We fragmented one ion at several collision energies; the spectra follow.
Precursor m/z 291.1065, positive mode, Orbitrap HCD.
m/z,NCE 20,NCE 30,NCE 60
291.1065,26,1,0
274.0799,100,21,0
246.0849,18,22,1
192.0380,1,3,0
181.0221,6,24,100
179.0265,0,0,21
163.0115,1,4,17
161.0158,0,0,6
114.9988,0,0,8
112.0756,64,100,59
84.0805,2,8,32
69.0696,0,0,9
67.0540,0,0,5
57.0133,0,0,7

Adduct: [M+H]+
Fragments: 274.0799 C11H11F3N3O2+; 246.0849 C10H11F3N3O+; 163.0115 C5H2F3N2O+; 112.0756 C6H10NO+; 84.0805 C5H10N+
Formula: C11H13F3N4O2
Smiles: NC(=O)C1CCCN(C(=O)c2cc(C(F)(F)F)[nH]n2)C1
